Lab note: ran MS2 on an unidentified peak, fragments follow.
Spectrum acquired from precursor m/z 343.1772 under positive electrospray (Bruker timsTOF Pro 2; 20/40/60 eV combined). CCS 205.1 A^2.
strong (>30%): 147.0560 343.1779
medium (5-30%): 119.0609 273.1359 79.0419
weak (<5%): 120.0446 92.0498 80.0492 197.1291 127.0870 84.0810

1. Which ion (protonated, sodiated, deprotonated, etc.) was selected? [M+H]+
2. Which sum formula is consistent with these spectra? C18H22N4O3
3. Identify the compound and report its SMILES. CC(C)C(=O)N1CCC(NC(=O)c2cc(-c3ccncc3)on2)CC1
